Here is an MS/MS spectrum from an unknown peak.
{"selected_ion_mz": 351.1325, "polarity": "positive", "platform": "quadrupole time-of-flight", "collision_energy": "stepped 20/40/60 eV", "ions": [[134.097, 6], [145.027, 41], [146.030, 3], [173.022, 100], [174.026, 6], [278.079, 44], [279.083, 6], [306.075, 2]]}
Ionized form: [M+H]+. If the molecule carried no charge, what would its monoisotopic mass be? 350.1242. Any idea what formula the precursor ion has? C18H18F3N2O2+. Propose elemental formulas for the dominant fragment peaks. 278.079 C15H11F3NO+, 173.022 C8H4F3O+, 145.027 C7H4F3+. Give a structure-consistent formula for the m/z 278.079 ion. C15H11F3NO+. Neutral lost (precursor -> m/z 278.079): C3H7NO. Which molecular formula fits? C18H17F3N2O2. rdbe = 10. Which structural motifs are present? amide, benzene ring, trifluoromethyl. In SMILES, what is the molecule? c1(C(NC(=O)c2ccc(C(F)(F)F)cc2)C(=O)N(C)C)ccccc1.
